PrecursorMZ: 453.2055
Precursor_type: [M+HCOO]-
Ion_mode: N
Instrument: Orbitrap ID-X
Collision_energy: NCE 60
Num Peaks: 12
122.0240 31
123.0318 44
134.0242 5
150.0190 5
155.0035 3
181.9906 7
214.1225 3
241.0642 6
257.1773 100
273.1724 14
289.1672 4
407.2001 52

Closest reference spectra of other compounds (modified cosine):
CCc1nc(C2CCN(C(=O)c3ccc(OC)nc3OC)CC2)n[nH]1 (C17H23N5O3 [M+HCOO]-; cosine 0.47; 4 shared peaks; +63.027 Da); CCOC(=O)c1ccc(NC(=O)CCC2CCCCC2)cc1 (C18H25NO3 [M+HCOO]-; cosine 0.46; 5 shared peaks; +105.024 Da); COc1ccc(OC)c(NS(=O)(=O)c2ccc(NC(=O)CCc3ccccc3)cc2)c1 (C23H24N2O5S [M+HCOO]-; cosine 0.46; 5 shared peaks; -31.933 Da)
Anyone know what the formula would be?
C21H32N2O4S
What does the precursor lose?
CH2O2 (formic acid from the adduct) to 407.2001
Structure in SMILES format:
CCCCC1CCC(C(=O)Nc2ccc(S(=O)(=O)N3CCOCC3)cc2)CC1
